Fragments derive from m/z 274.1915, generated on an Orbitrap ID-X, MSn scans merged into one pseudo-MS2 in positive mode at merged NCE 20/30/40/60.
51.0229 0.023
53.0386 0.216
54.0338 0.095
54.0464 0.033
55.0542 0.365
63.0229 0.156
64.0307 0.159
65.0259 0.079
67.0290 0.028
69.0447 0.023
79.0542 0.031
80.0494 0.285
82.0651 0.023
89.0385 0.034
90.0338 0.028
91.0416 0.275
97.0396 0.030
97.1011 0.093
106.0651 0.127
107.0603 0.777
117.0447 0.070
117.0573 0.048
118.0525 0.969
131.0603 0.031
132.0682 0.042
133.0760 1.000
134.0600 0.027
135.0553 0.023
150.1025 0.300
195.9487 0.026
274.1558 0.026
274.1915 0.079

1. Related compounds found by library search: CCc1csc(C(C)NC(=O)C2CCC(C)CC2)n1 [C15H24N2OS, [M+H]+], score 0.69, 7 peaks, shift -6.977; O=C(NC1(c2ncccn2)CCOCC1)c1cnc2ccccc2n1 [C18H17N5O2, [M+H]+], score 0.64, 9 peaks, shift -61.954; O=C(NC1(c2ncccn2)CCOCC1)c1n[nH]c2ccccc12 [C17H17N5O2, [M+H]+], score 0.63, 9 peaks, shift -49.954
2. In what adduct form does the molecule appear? [M+H]+
3. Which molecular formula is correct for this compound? C16H23N3O
4. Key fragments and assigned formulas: 150.1025 C8H12N3+, 133.0760 C8H9N2+, 118.0525 C7H6N2+, 107.0603 C6H7N2+, 55.0542 C4H7+
5. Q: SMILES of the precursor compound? CC1(C)CCC(C(=O)NC2(c3ncccn3)CCC2)C1
